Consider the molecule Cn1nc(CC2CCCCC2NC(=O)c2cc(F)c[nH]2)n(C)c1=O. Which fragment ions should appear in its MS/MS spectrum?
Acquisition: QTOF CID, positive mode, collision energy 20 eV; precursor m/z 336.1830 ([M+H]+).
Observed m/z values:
126.0665 <53> C5H8N3O+
208.1449 <753> C11H18N3O+
225.1715 <714> C11H21N4O+
251.1507 <852> C12H19N4O2+
336.1835 <999> C16H23FN5O2+
CCS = 181.5
